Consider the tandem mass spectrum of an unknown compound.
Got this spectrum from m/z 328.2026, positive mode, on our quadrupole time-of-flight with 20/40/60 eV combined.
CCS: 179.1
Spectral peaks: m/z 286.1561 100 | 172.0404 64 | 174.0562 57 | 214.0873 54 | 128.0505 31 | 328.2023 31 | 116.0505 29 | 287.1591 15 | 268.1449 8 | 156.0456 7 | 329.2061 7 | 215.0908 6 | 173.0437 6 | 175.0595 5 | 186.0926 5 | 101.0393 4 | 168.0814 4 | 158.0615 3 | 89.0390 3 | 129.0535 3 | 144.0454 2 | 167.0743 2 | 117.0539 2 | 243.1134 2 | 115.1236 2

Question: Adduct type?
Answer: [M+H]+
Question: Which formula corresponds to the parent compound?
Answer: C19H25N3O2
Question: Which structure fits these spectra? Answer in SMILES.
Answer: CCCOc1nc2ccccc2cc1C(=O)N1CCC(CNC)C1
Question: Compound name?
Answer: methyl({[1-(2-propoxyquinoline-3-carbonyl)pyrrolidin-3-yl]methyl})amine
